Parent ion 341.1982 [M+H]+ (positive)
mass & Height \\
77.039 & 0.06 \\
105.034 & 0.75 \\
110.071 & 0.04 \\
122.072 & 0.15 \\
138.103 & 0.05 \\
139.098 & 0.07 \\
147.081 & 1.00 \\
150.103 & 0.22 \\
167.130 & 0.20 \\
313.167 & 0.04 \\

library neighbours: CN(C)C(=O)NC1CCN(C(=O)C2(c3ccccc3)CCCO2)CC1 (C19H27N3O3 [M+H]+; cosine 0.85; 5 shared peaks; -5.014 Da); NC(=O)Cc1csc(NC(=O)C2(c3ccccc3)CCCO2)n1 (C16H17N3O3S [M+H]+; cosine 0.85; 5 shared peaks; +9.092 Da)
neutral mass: 340.1899
formula: C19H24N4O2
precursor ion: C19H25N4O2+
groups: amide; benzene ring
smiles: Cn1c(CNC(=O)C2(c3ccccc3)CCCO2)nnc1C1CCC1
instrument: Bruker timsTOF Pro 2
collision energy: 40 eV
ccs: 182.5
